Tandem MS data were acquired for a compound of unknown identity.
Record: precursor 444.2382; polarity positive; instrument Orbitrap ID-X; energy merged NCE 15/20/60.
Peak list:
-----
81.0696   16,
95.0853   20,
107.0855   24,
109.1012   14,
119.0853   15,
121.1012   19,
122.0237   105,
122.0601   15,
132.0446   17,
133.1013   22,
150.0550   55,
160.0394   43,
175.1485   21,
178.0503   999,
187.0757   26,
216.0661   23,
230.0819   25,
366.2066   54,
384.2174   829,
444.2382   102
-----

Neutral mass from [M+H]+: 444.2382 - 1.0073 = 443.2309 Da.
Mass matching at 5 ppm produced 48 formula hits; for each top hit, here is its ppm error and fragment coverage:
C25H33NO6 +0.3 ppm, 100%
C18H33N7O4S -1.2 ppm, 100%
C19H34N5O5P +2.6 ppm, 98%
C18H30FN7O5 +3.8 ppm, 98%
Tied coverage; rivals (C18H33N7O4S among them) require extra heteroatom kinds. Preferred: C25H33NO6, +0.3 ppm, RDBE 10.
Key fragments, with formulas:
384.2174 C23H30NO4+, loss of acetic acid (C2H4O2)
366.2066 C23H28NO3+, loss of C2H6O3
178.0503 C9H8NO3+, loss of C16H26O3
160.0394 C9H6NO2+, loss of C16H28O4
150.0550 C8H8NO2+, loss of C17H26O4
122.0237 C6H4NO2+, loss of C19H30O4
The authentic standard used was Stachyin A, C25H33NO6, SMILES CC(=O)OC1CC2(C)C(CCC(C)C23Cc2c(O)cc4c(c2O3)CNC4=O)C(C)(C)C1O.
Chemotaxonomic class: Organoheterocyclic compounds > Isoindoles and derivatives > Isoindoles
